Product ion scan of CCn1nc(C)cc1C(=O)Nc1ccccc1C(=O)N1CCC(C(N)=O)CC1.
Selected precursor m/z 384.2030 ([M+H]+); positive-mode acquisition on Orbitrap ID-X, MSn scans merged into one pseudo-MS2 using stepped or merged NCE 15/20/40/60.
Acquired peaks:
mass/charge | RelativeIntensity (%) | assignment
----- | ----- | -----
42.0339 | 6 | C2H4N+
55.0542 | 33 | C4H7+
56.0495 | 25 | C3H6N+
63.0229 | 4 | C5H3+
67.0542 | 4 | C5H7+
84.0807 | 62 | C5H10N+
90.0337 | 24 | C6H4N+
94.0651 | 8 | C6H8N+
109.0395 | 22 | C5H5N2O+
112.0756 | 100 | C6H10NO+
127.0500 | 17 | C5H7N2O2+
129.1020 | 99 | C6H13N2O+
137.0708 | 9 | C7H9N2O+
146.0235 | 40 | C8H4NO2+
228.0769 | 7 | C12H10N3O2+
256.1081 | 50 | C14H14N3O2+
